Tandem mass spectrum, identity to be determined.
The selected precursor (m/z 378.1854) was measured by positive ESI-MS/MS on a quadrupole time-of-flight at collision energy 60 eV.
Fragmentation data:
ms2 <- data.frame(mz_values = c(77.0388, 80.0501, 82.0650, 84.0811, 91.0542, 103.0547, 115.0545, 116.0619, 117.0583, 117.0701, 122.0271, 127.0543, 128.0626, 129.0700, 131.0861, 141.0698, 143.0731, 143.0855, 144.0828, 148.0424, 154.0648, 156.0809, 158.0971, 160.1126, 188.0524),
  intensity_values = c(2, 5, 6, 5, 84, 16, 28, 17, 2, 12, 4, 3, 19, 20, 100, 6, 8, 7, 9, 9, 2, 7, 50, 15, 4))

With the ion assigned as [M+H]+, the free molecule has mass 378.1854 - 1.0073 = 377.1781.
Elemental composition C19H27N3O3S (+2.1 ppm, RDBE 8), picked from 68 formulas within 10 ppm.
Key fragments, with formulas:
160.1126 C11H14N+, loss of C8H14N2O3S
158.0971 C11H12N+, loss of C8H16N2O3S
131.0861 C10H11+, loss of C9H17N3O3S
129.0700 C10H9+, loss of C9H19N3O3S
128.0626 C10H8+, loss of C9H20N3O3S
116.0619 C9H8+, loss of C10H20N3O3S
115.0545 C9H7+, loss of C10H21N3O3S
103.0547 C8H7+, loss of C11H21N3O3S
91.0542 C7H7+, loss of C12H21N3O3S
Parts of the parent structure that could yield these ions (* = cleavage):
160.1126 *N1CCC(*)(c2ccccc2)CC1
158.0971 *N1CCC(*)(c2ccccc2)CC1
The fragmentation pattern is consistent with CCS(=O)(=O)N1CCC(c2ccccc2)(c2nc(C(C)(C)C)no2)CC1, formula C19H27N3O3S.
